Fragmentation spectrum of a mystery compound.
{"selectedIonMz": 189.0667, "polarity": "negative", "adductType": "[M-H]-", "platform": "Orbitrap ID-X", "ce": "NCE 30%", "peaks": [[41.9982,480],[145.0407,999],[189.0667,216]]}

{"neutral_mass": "190.0742", "precursor_ion": "C10H9N2O2-", "fragments": "145.0407 C8H5N2O-; 41.9982 CNO-", "diagnostic_ions": "41.9982 = cyanate", "formula": "C10H10N2O2", "rdbe": "7", "class": "Diazanaphthalenes / Benzodiazines", "np_class": "Alkaloids > Anthranilic acid alkaloids", "groups": "alcohol; benzene ring; pyrimidine", "name": "Chrysogine", "smiles": "CC(O)c1nc(=O)c2ccccc2[nH]1", "reported_from": "Penicillium chrysogenum, Gibberella pulicaris, among others"}
